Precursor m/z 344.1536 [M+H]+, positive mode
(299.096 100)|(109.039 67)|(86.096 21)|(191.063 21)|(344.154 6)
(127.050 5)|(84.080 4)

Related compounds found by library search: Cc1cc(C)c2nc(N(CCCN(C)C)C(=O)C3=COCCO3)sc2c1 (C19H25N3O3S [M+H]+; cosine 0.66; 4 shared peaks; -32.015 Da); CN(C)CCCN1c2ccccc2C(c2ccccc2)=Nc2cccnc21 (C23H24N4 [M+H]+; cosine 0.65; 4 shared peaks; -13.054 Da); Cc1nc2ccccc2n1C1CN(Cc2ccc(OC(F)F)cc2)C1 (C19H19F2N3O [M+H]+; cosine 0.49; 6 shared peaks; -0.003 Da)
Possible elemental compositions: C16H23ClFN3O2 (+0.1 ppm), C15H23FN3O3P (+0.6 ppm), C17H21N5OS (-1.0 ppm), C13H24ClF2N3O3 (-3.2 ppm), C19H22ClN3O (+3.4 ppm); 22 CHNOPSFCl formulas within 5 ppm
Which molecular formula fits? C17H21N5OS
Ion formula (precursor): C17H22N5OS+
Fragment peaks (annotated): 299.096 C15H15N4OS+, 109.039 C5H5N2O+, 86.096 C5H12N+
Which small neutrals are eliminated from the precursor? C2H7N (dimethylamine or ethylamine) to 299.096
Degree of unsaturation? 10
Moieties: amide; tertiary amine; benzene ring; pyrazole; thiazole
Give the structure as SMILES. N(CCCN(C)C)(C(=O)c1ccn(C)n1)c1nc2ccccc2s1
MS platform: Orbitrap ID-X
Energy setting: 30% (normalized)
